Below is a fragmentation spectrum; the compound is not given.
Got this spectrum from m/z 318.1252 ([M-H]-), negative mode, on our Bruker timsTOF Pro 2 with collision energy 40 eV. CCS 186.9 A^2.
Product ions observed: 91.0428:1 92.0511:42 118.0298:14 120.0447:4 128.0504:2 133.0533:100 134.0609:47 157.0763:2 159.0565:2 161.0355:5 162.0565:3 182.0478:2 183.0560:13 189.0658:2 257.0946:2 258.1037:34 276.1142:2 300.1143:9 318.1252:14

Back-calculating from [M-H]-, 318.1252 + 1.0073 yields a neutral mass of 319.1325 Da.
Got 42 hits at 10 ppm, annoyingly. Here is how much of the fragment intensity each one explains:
C10H19FN7O2P +0.9 ppm, 100%
C19H17N3O2 +1.3 ppm, 100%
C16H18FN3O3 -2.3 ppm, 99%
C9H15F2N9O2 +2.5 ppm, 100%
C12H14FN9O +6.1 ppm, 94%
Tied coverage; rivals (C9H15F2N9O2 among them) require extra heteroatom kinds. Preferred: C19H17N3O2, +1.3 ppm, RDBE 13.
What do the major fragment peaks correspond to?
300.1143 C19H14N3O-, loss of water (H2O)
258.1037 C17H12N3-, loss of C2H4O2
183.0560 C11H7N2O-, loss of C8H9NO
134.0609 C8H8NO-, loss of C11H8N2O
133.0533 C8H7NO-, loss of C11H9N2O
118.0298 C7H4NO-, loss of C12H12N2O
92.0511 C6H6N-, loss of C13H10N2O2
The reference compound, CC(=O)Nc1ccc(C(=O)NCc2nccc3ccccc23)cc1, has the formula C19H17N3O2.
